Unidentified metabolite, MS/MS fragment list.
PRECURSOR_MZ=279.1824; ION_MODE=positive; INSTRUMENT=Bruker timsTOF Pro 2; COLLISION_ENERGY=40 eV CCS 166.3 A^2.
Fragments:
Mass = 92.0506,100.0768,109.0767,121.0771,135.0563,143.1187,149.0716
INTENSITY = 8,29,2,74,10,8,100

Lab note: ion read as [M+H]+, so M = 279.1824 - 1.0073 = 278.1751 Da.
Candidates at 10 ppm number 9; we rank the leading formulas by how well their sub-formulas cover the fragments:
C14H22N4O2 +3.0 ppm, 100%
C11H23FN4O3 -1.1 ppm, 16%
C12H27N2O3P -2.9 ppm, 16%
C13H27ClN2O2 -3.5 ppm, 16%
Best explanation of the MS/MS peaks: C14H22N4O2 (+3.0 ppm, RDBE 6).
Main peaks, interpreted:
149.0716 C8H9N2O+, loss of C6H14N2O
143.1187 C7H15N2O+, loss of C7H8N2O
135.0563 C7H7N2O+, loss of C7H16N2O
121.0771 C7H9N2+, loss of C7H14N2O2
100.0768 C5H10NO+, loss of C9H13N3O
92.0506 C6H6N+, loss of C8H17N3O2
Output: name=N-ethyl-3-[methyl({[(5-methylpyridin-2-yl)carbamoyl]methyl})amino]propanamide; formula=C14H22N4O2; smiles=CCNC(=O)CCN(C)CC(=O)Nc1ccc(C)cn1
